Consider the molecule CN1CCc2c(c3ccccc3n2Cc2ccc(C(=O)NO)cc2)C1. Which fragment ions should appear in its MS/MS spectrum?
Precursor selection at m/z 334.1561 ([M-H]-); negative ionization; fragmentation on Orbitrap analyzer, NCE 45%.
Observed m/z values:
[
[57.993 0.374] CNO2-
[142.066 1.000] C10H8N-
[149.048 0.407] C8H7NO2-
[185.108 0.902] C12H13N2-
]
